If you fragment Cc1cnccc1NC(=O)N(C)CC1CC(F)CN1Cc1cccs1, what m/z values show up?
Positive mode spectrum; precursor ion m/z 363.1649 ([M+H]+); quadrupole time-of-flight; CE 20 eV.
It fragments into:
M/Z  Int.  Ion
97.0108  58  C5H5S+
135.0558  266  C7H7N2O+
198.0753  219  C10H13FNS+
229.1174  999  C11H18FN2S+
231.0593  89  C12H11N2OS+
231.1146  71
363.1648  65  C18H24FN4OS+
CCS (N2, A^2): 176.9
